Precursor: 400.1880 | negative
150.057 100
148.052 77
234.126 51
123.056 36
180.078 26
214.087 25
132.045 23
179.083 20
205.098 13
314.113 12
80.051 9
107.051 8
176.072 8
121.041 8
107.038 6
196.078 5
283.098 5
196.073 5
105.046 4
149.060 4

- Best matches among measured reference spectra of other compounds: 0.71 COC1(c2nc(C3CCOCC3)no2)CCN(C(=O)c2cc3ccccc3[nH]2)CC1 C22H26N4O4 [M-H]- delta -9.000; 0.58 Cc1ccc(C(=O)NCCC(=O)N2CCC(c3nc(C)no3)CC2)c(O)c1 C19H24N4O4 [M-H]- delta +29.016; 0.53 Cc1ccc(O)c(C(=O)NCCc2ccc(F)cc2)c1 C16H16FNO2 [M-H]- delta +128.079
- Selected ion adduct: [M-H]-
- So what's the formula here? C21H27N3O5
- Assigned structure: COC1(c2nc(C3CCOCC3)no2)CCN(C(=O)c2cc(C)ccc2O)CC1
- Instrument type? Bruker timsTOF Pro 2
- Which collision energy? 40 eV
- Collision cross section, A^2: 209.0
